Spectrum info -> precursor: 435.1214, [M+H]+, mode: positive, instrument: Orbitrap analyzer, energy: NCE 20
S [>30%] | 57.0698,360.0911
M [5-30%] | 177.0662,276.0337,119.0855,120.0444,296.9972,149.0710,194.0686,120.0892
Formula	C20H22N2O7S
Smiles	CC(C)(C)C(=O)Oc1ccc(S(=O)(=O)Nc2ccccc2C(=O)NCC(=O)O)cc1
Name	Sivelestat
